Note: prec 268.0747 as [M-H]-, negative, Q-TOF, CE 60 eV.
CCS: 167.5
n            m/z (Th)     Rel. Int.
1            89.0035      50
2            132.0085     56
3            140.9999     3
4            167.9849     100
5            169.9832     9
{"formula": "C13H16ClNO3", "precursor_ion": "C13H15ClNO3-", "name": "methyl 2-[2-(2-chlorophenyl)acetamido]-2-methylpropanoate", "smiles": "COC(=O)C(C)(C)NC(=O)Cc1ccccc1Cl"}
